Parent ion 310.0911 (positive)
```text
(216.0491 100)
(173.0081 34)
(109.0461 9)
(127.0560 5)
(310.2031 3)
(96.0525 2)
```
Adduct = [M+H]+
Formula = C15H16FNO3S
Fragments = 216.0491 C9H11FNO2S+; 173.0081 C7H6FO2S+; 109.0461 C7H6F+
Diagnostic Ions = 109.0461 = fluorobenzyl
Smiles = Cc1ccc(F)cc1S(=O)(=O)NCCOc1ccccc1
Instrument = Bruker timsTOF Pro 2
Collision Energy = 20 eV
Ccs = 176.1
